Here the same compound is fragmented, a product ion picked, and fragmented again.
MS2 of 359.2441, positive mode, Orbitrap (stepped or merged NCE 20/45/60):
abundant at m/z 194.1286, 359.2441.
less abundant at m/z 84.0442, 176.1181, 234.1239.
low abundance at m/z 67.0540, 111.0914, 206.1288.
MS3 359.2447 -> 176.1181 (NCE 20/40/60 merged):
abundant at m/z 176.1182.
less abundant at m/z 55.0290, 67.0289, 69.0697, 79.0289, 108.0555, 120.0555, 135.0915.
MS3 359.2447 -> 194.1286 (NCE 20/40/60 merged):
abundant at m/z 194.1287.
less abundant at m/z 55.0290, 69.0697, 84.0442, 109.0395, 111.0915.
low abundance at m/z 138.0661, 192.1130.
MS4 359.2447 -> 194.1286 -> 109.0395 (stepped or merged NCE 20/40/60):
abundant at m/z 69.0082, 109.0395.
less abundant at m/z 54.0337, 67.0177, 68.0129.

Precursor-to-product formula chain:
C20H31N4O2+ -(C10H17NO2)-> C10H14N3+
C20H31N4O2+ -(C10H15NO)-> C10H16N3O+ -(C5H11N)-> C5H5N2O+
Which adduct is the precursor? [M+H]+. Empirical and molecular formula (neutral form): C20H30N4O2. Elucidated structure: Cc1cc(=O)n(CC(=O)NCCC2=CCCCC2)c(N2CCCCC2)n1. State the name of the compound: N-[2-(CYCLOHEX-1-EN-1-YL)ETHYL]-2-[4-METHYL-6-OXO-2-(PIPERIDIN-1-YL)-1,6-DIHYDROPYRIMIDIN-1-YL]ACETAMIDE.
